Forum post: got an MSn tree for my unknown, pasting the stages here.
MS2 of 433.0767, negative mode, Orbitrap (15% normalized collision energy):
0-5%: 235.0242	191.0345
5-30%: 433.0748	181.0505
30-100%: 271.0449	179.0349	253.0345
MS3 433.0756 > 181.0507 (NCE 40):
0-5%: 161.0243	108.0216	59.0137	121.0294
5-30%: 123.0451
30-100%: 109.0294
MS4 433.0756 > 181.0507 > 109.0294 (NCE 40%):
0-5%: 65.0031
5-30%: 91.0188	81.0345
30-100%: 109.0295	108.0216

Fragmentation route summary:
C20H17O11- -(C11H8O7)-> C9H9O4- -(C3H4O2)-> C6H5O2-
adduct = [M-H]-
formula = C20H18O11
name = Fukinolic acid
smiles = O=C(C=Cc1ccc(O)c(O)c1)OC(C(=O)O)C(O)(Cc1ccc(O)c(O)c1)C(=O)O
